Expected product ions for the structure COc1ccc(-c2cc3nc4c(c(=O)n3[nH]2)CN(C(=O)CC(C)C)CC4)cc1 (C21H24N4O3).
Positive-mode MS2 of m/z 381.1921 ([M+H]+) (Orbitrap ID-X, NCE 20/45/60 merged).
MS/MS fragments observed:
Product m/z  INTENSITY
57.070  4
80.049  5
96.044  3
108.044  3
126.054  8
173.071  4
225.102  3
265.085  4
268.108  39
280.108  75
297.135  9
381.192  100
